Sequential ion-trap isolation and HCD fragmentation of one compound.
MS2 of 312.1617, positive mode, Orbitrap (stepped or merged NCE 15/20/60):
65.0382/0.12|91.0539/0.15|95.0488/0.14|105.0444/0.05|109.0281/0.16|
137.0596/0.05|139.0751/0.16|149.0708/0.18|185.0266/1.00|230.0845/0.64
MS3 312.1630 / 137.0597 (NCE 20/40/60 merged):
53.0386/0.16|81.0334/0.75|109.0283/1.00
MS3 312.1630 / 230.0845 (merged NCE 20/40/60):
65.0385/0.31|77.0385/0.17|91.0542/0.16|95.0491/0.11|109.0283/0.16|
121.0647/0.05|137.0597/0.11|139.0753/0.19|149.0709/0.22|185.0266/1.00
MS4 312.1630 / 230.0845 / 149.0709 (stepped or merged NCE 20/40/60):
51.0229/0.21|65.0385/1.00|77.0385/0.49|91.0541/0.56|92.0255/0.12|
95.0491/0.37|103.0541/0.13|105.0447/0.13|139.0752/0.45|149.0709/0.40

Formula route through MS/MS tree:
C16H26NO3S+, minus C6H10 gives C10H16NO3S+
1. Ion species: [M+H]+
2. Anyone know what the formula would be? C16H25NO3S
3. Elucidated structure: CCOc1ccc(S(=O)(=O)N(CC)C2CCCCC2)cc1
4. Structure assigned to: cyclohexyl[(4-ethoxyphenyl)sulfonyl]ethylamine
